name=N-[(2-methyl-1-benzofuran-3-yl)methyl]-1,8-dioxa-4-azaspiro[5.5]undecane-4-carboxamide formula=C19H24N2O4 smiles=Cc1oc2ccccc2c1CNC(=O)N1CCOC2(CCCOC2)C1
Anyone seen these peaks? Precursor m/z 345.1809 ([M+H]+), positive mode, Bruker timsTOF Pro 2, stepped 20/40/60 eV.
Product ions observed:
213.124	55
184.097	100
156.103	2
154.087	2
145.065	33
115.055	5
97.066	26
79.055	2
Collision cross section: 178.0
